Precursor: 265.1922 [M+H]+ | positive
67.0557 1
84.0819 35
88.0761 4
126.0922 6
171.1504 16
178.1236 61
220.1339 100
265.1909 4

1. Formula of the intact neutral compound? C15H24N2O2
2. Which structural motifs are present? amide, piperidine
3. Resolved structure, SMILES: C1CCCC(CC(=O)NCC)N1C(=O)C1CC=CC1
4. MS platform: Bruker timsTOF Pro 2
5. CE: 20 eV
6. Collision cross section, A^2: 163.5
